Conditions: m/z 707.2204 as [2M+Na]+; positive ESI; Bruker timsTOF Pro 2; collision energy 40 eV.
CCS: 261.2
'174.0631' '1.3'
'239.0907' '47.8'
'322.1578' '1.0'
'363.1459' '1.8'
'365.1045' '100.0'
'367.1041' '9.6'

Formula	C17H18N4O2S
Fragments	365.1045 C17H18N4NaO2S+, 239.0907 C11H12N4NaO+
Groups	amide, benzene ring, pyrazole
Smiles	Cn1ncc(C(=O)NCCS(=O)c2ccccc2)c1-n1cccc1
